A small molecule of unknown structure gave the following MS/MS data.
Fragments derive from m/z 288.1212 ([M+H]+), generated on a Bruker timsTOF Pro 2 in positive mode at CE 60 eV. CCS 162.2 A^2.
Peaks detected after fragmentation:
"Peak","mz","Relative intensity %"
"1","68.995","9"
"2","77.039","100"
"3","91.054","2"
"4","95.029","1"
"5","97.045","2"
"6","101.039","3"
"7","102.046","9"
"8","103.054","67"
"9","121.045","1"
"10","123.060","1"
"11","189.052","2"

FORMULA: C14H16F3NO2
SMILES: O=C(NCCc1ccc(OC(F)(F)F)cc1)C1CCC1
